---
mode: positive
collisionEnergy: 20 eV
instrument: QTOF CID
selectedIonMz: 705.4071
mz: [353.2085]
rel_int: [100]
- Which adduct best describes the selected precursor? [2M+H]+
- What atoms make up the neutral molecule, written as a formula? C19H24N6O
